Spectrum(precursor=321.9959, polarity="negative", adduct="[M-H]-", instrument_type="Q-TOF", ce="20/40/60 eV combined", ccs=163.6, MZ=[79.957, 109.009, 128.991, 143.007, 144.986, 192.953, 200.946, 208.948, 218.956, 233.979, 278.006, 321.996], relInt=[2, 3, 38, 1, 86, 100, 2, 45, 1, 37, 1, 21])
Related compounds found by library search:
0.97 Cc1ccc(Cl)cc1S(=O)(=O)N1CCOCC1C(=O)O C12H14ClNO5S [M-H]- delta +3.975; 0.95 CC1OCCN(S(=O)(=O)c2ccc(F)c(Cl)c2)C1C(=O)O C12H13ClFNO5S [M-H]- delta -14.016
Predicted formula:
C11H11ClFNO5S
Looking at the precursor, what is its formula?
C11H10ClFNO5S-
Assign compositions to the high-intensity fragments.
233.979 C8H6ClFNO2S-; 192.953 C6H3ClFO2S-; 128.991 C6H3ClF-
What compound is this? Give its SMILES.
c1(F)ccc(S(=O)(=O)N2CCOCC2C(=O)O)cc1Cl
